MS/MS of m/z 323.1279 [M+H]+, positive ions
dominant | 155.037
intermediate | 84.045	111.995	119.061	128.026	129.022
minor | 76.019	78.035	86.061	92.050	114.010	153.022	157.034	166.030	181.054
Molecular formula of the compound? C15H19ClN4O2. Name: 5-{2-[4-(3-chloropyridin-2-yl)piperazin-1-yl]-2-oxoethyl}pyrrolidin-2-one. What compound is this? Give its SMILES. O=C1CCC(CC(=O)N2CCN(c3ncccc3Cl)CC2)N1. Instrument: Bruker timsTOF Pro 2. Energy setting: 60 eV.
